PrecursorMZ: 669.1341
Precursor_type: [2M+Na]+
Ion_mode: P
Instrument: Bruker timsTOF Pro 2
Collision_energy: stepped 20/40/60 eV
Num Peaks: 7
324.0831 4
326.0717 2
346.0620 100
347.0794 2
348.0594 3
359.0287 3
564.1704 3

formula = C17H13N3O2S
